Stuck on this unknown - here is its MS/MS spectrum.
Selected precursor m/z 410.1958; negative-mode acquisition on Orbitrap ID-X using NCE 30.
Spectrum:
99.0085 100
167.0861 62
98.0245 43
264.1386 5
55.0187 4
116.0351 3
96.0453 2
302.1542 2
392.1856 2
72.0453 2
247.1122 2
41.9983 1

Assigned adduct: [M-H]-. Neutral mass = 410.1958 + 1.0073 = 411.2031 Da.
Of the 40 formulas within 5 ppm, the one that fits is C24H29NO5 (-3.6 ppm, RDBE 11).
Main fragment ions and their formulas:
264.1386 C18H18NO-, loss of C6H10O4
167.0861 C13H11-, loss of C11H17NO5
116.0351 C4H6NO3-, loss of C20H22O2
99.0085 C4H3O3-, loss of C20H25NO2
98.0245 C4H4NO2-, loss of C20H24O3
55.0187 C3H3O-, loss of C21H25NO4
Structure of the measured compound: Sacubitril, C24H29NO5, CCOC(=O)C(C)CC(Cc1ccc(-c2ccccc2)cc1)NC(=O)CCC(=O)O.
Into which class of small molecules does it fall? Benzene and substituted derivatives / Biphenyls and derivatives
